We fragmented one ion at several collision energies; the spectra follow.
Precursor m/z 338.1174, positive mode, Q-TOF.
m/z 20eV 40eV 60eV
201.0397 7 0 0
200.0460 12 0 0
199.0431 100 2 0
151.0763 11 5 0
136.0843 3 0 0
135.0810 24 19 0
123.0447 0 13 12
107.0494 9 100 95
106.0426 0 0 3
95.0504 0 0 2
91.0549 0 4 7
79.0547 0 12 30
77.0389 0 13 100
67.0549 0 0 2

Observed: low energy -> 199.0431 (C9H11O3S+) base peak; high energy -> 77.0389 (C6H5+) base peak.
{"adduct": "[M+H]+", "formula": "C15H19N3O4S", "smiles": "CCOc1ccc(S(=O)(=O)NCc2nc(C3CC3)no2)c(C)c1"}
